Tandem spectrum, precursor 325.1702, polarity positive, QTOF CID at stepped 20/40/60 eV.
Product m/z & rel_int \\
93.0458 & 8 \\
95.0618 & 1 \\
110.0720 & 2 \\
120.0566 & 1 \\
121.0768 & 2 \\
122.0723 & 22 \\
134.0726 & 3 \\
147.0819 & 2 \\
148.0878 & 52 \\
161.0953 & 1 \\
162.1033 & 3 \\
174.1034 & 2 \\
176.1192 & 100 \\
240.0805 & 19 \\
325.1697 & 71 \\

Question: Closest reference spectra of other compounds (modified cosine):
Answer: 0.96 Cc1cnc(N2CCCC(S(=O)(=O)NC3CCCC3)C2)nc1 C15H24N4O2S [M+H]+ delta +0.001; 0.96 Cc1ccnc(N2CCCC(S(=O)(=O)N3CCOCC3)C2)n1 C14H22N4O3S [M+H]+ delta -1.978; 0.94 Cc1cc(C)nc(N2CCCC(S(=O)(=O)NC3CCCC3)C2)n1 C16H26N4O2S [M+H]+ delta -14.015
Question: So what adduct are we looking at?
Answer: [M+H]+
Question: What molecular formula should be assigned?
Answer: C15H24N4O2S
Question: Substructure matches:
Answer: sulfonamide; piperidine; pyrimidine
Question: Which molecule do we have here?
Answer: N-cyclopentyl-1-(4-methylpyrimidin-2-yl)piperidine-3-sulfonamide
Question: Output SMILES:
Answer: Cc1ccnc(N2CCCC(S(=O)(=O)NC3CCCC3)C2)n1
